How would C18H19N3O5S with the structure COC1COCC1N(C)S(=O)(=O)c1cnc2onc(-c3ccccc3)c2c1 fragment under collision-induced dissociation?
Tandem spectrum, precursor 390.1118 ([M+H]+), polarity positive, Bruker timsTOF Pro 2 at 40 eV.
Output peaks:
30-100% | 196.064 / 197.072 / 213.067
5-30% | 168.045 / 168.069 / 169.076 / 185.072 / 195.056
